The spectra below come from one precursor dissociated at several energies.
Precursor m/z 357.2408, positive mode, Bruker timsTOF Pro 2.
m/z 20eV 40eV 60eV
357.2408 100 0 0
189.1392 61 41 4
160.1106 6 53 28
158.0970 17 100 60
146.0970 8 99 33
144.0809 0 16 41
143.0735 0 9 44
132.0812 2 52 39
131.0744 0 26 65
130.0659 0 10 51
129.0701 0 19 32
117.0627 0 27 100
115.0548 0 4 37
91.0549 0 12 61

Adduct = [M+H]+
Fragments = 189.1392 C12H17N2+; 158.0970 C11H12N+; 146.0970 C10H12N+; 144.0809 C10H10N+; 143.0735 C10H9N+; 132.0812 C9H10N+; 131.0744 C9H9N+; 130.0659 C9H8N+
Formula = C19H28N6O
Smiles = CN1CCC(NCc2nnnn2CC2CCOCC2)C1c1ccccc1
